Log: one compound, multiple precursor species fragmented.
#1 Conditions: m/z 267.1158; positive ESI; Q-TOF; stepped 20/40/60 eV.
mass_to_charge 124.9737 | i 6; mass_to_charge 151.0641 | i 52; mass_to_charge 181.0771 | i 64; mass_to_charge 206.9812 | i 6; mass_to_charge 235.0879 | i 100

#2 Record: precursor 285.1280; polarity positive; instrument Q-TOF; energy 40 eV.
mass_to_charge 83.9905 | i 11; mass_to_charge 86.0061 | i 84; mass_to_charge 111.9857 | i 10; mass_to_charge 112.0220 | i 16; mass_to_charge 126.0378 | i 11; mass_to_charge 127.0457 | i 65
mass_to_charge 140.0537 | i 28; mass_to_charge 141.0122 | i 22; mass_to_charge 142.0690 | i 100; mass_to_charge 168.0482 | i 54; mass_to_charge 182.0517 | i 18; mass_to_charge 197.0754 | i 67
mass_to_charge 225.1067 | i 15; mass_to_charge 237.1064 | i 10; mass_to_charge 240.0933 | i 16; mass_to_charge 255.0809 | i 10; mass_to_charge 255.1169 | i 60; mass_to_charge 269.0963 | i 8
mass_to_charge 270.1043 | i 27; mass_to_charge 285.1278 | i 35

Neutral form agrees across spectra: 284.1191 from 267.1158 as [M+H-H2O]+; 284.1207 from 285.1280 as [M+H]+.
Formula: C13H20N2O3S
Fragments: from the [M+H-H2O]+ precursor, 235.0879 C12H15N2OS+
Smiles: O1CC(CO)(CNC(=O)c2cnc(C(C)(C)C)s2)C1
